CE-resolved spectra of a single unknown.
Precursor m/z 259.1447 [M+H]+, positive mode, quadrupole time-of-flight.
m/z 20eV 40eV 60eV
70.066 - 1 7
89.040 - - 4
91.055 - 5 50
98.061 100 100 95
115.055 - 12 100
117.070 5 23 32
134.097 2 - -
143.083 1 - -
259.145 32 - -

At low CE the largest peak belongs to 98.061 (C5H8NO+); by high CE, 115.055 (C9H7+) is largest.
Assign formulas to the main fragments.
117.070 C9H9+; 115.055 C9H7+; 98.061 C5H8NO+; 91.055 C7H7+
Suggest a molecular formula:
C15H18N2O2
Tentative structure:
CN1C(=O)CCC1C(=O)NC1Cc2ccccc2C1
